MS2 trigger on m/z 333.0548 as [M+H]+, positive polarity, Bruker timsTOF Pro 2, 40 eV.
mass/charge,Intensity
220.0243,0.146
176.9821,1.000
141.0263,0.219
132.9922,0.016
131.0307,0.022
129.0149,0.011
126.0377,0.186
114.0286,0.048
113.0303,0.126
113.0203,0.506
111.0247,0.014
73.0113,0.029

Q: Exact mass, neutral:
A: 332.0465
Q: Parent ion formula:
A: C13H15F2N2O2S2+
Q: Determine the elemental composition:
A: C13H14F2N2O2S2
Q: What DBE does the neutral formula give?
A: 7
Q: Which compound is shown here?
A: 3,4-difluoro-N-methyl-N-[2-(5-methyl-1,3-thiazol-2-yl)ethyl]benzene-1-sulfonamide
Q: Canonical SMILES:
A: c1c(S(=O)(=O)N(C)CCc2ncc(C)s2)ccc(F)c1F
